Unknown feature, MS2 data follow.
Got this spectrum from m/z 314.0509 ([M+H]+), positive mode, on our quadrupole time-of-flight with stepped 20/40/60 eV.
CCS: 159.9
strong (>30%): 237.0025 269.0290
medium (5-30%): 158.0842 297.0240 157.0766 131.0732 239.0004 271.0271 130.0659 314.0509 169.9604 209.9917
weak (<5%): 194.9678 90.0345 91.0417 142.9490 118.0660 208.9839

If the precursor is [M+H]+, then M = 314.0509 - 1.0073 = 313.0436 Da.
The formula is C12H16BrN3O2 (+3.3 ppm, RDBE 6).
Fragments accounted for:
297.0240 C12H14BrN2O2+, loss of ammonia (H3N)
269.0290 C11H14BrN2O+, loss of formamide (or NH3 + CO) (CH3NO)
237.0025 C10H10BrN2+, loss of C2H7NO2
158.0842 C10H10N2+, loss of C2H7BrNO2
157.0766 C10H9N2+, loss of C2H8BrNO2
Each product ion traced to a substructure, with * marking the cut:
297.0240 *C(=O)C1CC(OC)CN1c1cc(C)c(Br)cn1
269.0290 *C1CC(OC)CN1c1cc(C)c(Br)cn1
237.0025 *C1CC(*)N(c2cc(C)c(Br)cn2)C1
Output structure COC1CC(C(N)=O)N(c2cc(C)c(Br)cn2)C1, formula C12H16BrN3O2.
